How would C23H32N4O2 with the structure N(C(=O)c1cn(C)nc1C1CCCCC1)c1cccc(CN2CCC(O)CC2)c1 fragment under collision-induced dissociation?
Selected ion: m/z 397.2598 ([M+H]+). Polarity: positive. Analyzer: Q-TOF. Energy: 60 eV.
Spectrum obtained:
95.061	49
103.055	13
120.081	9
123.056	77
130.066	36
132.045	50
133.077	45
142.066	9
144.081	11
145.077	20
146.084	14
147.092	18
154.066	9
161.108	58
171.092	100
173.108	24
189.103	35
191.119	12
213.090	16
214.098	11
CCS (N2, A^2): 209.4
